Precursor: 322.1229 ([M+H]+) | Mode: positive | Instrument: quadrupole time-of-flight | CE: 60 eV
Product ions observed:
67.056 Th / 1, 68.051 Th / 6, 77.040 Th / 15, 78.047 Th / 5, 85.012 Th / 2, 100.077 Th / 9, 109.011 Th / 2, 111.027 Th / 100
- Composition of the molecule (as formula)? C15H19N3O3S
- Molecule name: 1-[(2R,4S)-4-methoxy-2-(3-methyl-1,2,4-oxadiazol-5-yl)pyrrolidin-1-yl]-2-(thiophen-3-yl)propan-1-one
- Structural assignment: COC1CC(c2nc(C)no2)N(C(=O)C(C)c2ccsc2)C1
